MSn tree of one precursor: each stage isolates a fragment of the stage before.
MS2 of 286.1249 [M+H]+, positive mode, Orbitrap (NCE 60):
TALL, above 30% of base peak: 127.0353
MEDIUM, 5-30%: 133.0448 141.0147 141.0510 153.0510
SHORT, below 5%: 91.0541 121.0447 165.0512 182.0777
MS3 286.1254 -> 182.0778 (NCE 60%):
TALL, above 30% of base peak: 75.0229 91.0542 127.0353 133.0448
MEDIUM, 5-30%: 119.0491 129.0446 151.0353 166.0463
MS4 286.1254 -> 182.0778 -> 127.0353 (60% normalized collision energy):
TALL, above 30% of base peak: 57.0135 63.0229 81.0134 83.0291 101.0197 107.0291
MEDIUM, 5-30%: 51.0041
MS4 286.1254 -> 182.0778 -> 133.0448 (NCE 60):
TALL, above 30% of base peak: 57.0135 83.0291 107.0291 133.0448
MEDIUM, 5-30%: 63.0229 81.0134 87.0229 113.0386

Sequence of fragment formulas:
C14H18F2NO3+ -(C4H8O3)-> C10H10F2N+ -(C3H5N)-> C7H5F2+
C14H18F2NO3+ -(C4H8O3)-> C10H10F2N+ -(CH4FN)-> C9H6F+
Which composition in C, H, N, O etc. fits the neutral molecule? C14H17F2NO3. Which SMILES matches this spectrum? CCOC(=O)CNC1CCOC1c1ccc(F)c(F)c1.
